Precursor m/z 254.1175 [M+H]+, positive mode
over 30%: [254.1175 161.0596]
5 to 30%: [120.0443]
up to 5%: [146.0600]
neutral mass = 253.1103
formula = C16H15NO2
fragments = 161.0596 C10H9O2+, 120.0443 C7H6NO+
smiles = COc1ccc(C=CC(=O)c2ccc(N)cc2)cc1
instrument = Orbitrap ID-X
collision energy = 20% (normalized)
